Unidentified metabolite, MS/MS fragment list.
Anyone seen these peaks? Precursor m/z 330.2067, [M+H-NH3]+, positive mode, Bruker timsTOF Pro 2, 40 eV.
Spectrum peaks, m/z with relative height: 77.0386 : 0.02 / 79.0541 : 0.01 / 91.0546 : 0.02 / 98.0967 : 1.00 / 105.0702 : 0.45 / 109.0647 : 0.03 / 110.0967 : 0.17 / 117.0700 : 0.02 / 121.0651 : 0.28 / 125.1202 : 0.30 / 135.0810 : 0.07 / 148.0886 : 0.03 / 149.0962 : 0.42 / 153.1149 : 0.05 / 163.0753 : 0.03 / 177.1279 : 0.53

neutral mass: 346.2256
precursor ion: C20H28NO3+
fragments: 177.1279 C12H17O+; 149.0962 C10H13O+; 135.0810 C9H11O+; 125.1202 C8H15N+; 121.0651 C8H9O+; 110.0967 C7H12N+; 105.0702 C8H9+; 98.0967 C6H12N+
formula: C20H30N2O3
groups: amide; benzene ring; piperidine
smiles: Cc1ccc(C(C)C)c(OC(C)C(=O)N2CCC(C)CC2C(N)=O)c1
